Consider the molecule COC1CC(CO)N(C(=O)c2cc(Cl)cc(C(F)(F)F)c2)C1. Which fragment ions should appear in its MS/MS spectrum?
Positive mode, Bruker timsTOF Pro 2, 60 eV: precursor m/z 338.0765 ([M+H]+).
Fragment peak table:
1) Masse 178.988 Int. 1.00
2) Masse 206.984 Int. 0.22
3) Masse 144.019 Int. 0.06
4) Masse 193.003 Int. 0.03
